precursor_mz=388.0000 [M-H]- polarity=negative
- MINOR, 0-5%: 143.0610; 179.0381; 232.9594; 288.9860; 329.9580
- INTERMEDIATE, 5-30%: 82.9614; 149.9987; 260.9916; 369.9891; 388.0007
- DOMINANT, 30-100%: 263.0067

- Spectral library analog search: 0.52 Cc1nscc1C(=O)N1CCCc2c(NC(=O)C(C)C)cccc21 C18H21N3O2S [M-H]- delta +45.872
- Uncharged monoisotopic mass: 389.0071
- Formula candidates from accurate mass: C14H13ClFN3O3S2 (+0.5 ppm), C16H9Cl2N5O3 (-2.5 ppm), C9H8ClF4N7O2S (-3.1 ppm); 196 CHNOPSFCl formulas within 10 ppm
- Suggest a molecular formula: C14H13ClFN3O3S2
- Structure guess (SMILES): O=C(Cc1cscn1)Nc1cc(S(=O)(=O)NC2CC2)c(Cl)cc1F
- Instrument: Bruker timsTOF Pro 2
- Energy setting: stepped 20/40/60 eV
- Collision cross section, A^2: 187.2
